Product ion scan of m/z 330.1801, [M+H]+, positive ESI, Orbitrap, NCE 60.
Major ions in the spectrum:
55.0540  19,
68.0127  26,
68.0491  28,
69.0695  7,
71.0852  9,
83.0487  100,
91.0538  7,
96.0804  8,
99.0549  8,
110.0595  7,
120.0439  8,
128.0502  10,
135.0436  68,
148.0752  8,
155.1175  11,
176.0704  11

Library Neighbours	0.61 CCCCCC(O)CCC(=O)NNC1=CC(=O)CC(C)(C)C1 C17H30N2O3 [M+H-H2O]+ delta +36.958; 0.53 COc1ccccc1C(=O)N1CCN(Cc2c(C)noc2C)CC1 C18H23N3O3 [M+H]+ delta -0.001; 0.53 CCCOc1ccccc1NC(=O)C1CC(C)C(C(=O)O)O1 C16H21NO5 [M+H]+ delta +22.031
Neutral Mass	329.1739
Candidate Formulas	C14H27F3NO2P (-1.0 ppm), C18H26ClF2N (+1.9 ppm), C18H23N3O3 (-3.4 ppm), C11H28N3O6P (+3.8 ppm); 17 CHNOPSFCl formulas within 5 ppm
Formula	C18H23N3O3
Fragments	155.1175 C8H15N2O+, 83.0487 C5H7O+, 68.0491 C4H6N+, 68.0127 C3H2NO+, 55.0540 C4H7+
Rdbe	9
Smiles	CC1(C)CC(=O)CC(=NNC(=O)CCC(=O)Nc2ccccc2)C1
